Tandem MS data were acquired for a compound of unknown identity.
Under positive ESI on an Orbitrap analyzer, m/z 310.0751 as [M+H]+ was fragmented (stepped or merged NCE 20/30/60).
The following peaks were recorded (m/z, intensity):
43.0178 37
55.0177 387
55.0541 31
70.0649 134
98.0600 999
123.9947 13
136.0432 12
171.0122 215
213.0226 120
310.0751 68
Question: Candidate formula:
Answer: C14H13ClFN3O2
Question: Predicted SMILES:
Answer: O=C1CCCC(Cc2nc(-c3ccc(Cl)cc3F)no2)N1
